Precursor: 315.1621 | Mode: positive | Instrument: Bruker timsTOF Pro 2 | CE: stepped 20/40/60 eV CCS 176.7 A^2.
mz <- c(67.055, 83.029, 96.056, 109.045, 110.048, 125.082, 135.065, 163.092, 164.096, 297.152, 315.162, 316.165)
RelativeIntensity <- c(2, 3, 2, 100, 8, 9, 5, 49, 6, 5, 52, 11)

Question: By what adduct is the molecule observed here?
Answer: [M+H]+
Question: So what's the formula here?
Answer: C17H19FN4O
Question: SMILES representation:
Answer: Nc1ccnc(CNC(=O)C2(c3ccc(F)cc3)CCCC2)n1
